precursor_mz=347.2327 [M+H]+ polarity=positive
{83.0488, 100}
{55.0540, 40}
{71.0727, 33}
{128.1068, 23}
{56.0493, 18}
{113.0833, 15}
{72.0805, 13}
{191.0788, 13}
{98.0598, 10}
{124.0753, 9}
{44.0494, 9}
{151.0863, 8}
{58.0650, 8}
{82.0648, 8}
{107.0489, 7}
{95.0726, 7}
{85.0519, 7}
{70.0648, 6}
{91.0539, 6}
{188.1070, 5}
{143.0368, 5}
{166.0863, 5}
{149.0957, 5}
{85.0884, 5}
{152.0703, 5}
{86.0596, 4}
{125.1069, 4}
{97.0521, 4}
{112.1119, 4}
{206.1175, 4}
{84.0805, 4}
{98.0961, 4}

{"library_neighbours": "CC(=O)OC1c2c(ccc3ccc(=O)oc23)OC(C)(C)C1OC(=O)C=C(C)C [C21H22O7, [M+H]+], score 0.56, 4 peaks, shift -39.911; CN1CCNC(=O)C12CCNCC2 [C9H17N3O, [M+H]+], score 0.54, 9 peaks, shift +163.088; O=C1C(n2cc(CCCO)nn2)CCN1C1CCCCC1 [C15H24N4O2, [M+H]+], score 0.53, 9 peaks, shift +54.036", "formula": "C20H30N2O3", "groups": "amide, tertiary amine, benzene ring, piperazine", "smiles": "CCN1CCN(C(=O)COc2cccc(C(C)C)c2)CC12CCOC2", "instrument": "Orbitrap ID-X", "collision_energy": "60% (normalized)"}
